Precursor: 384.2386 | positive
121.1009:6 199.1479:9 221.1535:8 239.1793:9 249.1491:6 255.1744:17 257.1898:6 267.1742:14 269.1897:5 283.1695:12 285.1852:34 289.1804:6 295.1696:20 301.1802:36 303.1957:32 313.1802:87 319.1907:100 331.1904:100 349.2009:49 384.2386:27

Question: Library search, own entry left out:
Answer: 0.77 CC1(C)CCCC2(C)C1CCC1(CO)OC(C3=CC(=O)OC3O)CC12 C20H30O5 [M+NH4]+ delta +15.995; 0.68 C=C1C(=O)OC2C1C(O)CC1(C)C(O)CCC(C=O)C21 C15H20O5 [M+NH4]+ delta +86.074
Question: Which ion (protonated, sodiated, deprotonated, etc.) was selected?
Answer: [M+NH4]+
Question: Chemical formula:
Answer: C20H30O6
Question: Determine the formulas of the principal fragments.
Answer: 349.2009 C20H29O5+, 331.1904 C20H27O4+, 319.1907 C19H27O4+, 313.1802 C20H25O3+, 301.1802 C19H25O3+
Question: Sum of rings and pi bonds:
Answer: 6
Question: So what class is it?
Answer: Organoheterocyclic compounds > Dihydrofurans > Furanones
Question: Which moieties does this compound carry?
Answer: lactone; alcohol; epoxide
Question: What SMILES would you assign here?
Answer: C1=C(CCC2(C)C(C)CCC3(C)C2CC(O)C(O)C32CO2)C(=O)OC1O
Question: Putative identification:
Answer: challenge-230
Question: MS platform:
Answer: Orbitrap ID-X
Question: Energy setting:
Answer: NCE 15
